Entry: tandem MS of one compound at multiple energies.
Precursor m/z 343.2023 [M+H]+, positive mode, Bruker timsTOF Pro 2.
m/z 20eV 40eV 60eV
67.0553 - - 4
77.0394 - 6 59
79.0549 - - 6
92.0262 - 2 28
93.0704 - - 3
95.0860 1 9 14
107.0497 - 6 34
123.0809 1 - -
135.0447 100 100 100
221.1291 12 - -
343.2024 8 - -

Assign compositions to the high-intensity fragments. 221.1291 C12H17N2O2+; 135.0447 C8H7O2+; 107.0497 C7H7O+; 95.0860 C7H11+; 92.0262 C6H4O+; 77.0394 C6H5+
Empirical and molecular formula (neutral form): C20H26N2O3
Proposed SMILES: COc1ccc(C(=O)N2CCN(C(=O)CC3=CCCCC3)CC2)cc1
